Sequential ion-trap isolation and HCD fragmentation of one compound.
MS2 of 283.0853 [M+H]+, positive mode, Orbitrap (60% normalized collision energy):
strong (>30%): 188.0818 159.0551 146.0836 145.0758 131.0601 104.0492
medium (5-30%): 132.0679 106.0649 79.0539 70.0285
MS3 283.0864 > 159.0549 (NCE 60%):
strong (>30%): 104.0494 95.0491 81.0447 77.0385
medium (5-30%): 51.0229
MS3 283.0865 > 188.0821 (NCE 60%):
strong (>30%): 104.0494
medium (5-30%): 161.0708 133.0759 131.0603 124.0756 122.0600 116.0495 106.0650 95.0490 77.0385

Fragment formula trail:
C11H15N4O3S+ -(CH5NO2S)-> C10H10N3O+
So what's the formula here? C11H14N4O3S
Q: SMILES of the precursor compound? Cc1c(C(=O)NCCS(N)(=O)=O)ccc2cncn12
